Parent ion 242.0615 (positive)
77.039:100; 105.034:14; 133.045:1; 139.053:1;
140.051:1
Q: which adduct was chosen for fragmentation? [M+H-CH3OH]+
Empirical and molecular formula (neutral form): C15H12FNO3
Assign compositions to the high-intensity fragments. 77.039 C6H5+
List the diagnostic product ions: 77.039 = phenyl
Structure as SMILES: C(=O)(Nc1cc(C(=O)OC)ccc1F)c1ccccc1
MS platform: Bruker timsTOF Pro 2
CE: 60 eV
CCS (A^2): 150.8
